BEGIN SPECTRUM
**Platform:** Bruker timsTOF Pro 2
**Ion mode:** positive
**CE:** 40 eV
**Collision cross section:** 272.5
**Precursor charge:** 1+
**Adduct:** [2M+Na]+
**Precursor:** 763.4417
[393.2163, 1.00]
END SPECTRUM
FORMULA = C22H30N2O3
